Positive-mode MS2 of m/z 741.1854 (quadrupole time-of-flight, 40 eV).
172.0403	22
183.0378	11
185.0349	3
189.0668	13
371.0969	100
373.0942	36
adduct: [2M+H]+
formula: C20H16ClFN2O2
precursor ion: C40H33Cl2F2N4O4+
smiles: O=C(NC1CC(c2ccc(F)c(Cl)c2)C1)c1cc2ccccc2c(=O)[nH]1
